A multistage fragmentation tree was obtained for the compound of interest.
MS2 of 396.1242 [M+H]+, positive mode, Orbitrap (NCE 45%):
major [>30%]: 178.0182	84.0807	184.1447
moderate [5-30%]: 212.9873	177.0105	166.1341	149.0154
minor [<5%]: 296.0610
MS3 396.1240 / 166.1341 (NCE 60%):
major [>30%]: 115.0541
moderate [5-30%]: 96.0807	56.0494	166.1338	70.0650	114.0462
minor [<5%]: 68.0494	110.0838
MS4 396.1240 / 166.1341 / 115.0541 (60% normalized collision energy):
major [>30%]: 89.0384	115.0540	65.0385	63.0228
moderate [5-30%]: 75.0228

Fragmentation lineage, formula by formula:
C19H24Cl2N3O2+, minus C10H8Cl2O2 gives C9H16N3+, minus H9N3 gives C9H7+
{"formula": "C19H23Cl2N3O2", "smiles": "O=C(C1CC1c1ccc(Cl)cc1Cl)N1CCCC(N2CCNCC2=O)C1"}
